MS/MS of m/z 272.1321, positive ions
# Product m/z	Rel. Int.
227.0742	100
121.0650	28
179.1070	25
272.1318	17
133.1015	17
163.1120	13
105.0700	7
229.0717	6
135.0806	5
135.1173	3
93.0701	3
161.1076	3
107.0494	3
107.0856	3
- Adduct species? [M+H]+
- Mass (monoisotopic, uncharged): 271.1242
- Formula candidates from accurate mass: C10H22FNO4S (-2.0 ppm), C13H21NO3S (+2.2 ppm), C14H14FN5 (+5.5 ppm), C11H18FN5S (-6.9 ppm), C9H21NO8 (-7.0 ppm); 15 CHNOPSFCl formulas within 10 ppm
- Formula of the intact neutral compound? C13H21NO3S
- Which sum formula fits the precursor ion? C13H22NO3S+
- Give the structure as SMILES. O(C)c1cc(C)c(C(C)C)cc1S(=O)(=O)N(C)C
- MS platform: Bruker timsTOF Pro 2
- CE: 20 eV
- CCS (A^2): 162.2
